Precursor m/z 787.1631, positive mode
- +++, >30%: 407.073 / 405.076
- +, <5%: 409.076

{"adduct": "[2M+Na]+", "formula": "C16H19ClN4O3S", "instrument": "Bruker timsTOF Pro 2", "collision_energy": "20 eV", "ccs": "270.8"}
